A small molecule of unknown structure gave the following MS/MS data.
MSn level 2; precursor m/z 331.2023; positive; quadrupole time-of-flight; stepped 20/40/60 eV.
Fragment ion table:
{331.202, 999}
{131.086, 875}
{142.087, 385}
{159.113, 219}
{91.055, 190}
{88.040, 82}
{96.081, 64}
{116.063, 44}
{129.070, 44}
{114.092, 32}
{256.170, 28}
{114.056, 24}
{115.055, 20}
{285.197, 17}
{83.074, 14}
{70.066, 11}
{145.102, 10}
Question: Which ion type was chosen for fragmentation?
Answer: [M+H]+
Question: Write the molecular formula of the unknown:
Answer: C19H26N2O3
Question: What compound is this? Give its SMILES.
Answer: O=C(O)CN1CCC(NC(=O)CC2CCCc3ccccc32)CC1
